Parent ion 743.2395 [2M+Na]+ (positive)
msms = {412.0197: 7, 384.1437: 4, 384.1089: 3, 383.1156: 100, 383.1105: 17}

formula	C17H20N4O3S
instrument	Bruker timsTOF Pro 2
collision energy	20 eV
